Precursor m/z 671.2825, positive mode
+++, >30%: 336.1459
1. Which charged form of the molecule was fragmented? [2M+H]+
2. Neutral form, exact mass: 335.1382
3. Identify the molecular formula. C18H17N5O2
4. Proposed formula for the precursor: C36H35N10O4+
5. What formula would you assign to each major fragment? 336.1459 C18H18N5O2+
6. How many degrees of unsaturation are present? 13
7. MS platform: Bruker timsTOF Pro 2
8. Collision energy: 20 eV
9. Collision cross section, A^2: 248.1
